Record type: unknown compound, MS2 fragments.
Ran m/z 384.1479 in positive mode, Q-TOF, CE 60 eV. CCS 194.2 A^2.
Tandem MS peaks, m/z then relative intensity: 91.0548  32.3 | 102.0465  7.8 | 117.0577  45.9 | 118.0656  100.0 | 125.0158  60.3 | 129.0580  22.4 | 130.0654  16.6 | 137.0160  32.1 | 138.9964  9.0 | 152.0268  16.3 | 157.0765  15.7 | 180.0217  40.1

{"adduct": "[M+H]+", "formula": "C21H22ClN3O2", "smiles": "C1CN(Cc2ccccc2NCc2ncc(-c3ccc(Cl)cc3)o2)CCO1"}
